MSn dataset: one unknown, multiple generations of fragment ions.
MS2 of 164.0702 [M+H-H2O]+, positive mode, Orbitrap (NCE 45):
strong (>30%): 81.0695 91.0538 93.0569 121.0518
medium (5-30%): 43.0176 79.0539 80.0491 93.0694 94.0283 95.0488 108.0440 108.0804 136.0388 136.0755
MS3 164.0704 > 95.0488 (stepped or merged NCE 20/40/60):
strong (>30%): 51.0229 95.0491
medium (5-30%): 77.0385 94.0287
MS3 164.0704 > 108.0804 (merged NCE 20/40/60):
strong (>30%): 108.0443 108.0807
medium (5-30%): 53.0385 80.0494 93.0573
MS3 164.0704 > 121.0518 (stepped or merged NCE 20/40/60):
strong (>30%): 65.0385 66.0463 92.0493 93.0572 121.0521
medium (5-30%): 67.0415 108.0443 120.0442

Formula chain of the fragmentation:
C9H10NO2+ -(C2O2)-> C7H10N+
C9H10NO2+ -(C2H3O)-> C7H7NO+
Formula	C9H11NO3
Smiles	CC(C)c1ccc(C(=O)O)c(=O)[nH]1
